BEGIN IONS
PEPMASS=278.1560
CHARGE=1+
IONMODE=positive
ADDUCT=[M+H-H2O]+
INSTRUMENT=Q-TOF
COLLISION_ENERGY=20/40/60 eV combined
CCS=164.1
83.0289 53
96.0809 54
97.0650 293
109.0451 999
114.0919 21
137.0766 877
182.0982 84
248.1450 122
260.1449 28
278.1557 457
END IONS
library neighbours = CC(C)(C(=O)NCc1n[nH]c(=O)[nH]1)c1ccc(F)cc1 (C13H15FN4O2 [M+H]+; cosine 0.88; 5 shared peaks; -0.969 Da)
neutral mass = 295.1584
candidate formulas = C13H23F2NO4 (-0.8 ppm), C16H22FNO3 (+3.1 ppm), C13H26FNO3S (-8.3 ppm); 18 CHNOPSFCl formulas within 10 ppm
formula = C16H22FNO3
fragments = 137.0766 C9H10F+, 109.0451 C7H6F+, 97.0650 C6H9O+
diagnostic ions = 109.0451 = fluorobenzyl
smiles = CC(C)(C(=O)NCC1(O)CCOCC1)c1cccc(F)c1
